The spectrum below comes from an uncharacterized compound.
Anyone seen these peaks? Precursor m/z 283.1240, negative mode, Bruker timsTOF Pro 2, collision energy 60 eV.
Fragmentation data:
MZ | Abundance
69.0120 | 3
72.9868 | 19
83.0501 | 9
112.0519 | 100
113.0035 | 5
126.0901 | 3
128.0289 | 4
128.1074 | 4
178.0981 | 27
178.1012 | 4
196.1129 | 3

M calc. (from [M-H]-): 283.1240 + 1.0073 = 284.1313 Da
Taking C12H20N4O2S from the 24 candidates at 10 ppm (+2.0 ppm error, RDBE 5).
Main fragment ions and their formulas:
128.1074 C7H14NO-, loss of C5H5N3OS
128.0289 C4H6N3S-, loss of C8H13NO2
83.0501 C5H7O-, loss of C7H12N4OS
Substructures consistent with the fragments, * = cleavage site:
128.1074 *N(C)CC1(O)CCCC1
128.0289 *Nc1nnc(CC)s1
83.0501 *C1(O)CCCC1
Solution: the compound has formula C12H20N4O2S and SMILES CCc1nnc(NC(=O)N(C)CC2(O)CCCC2)s1.
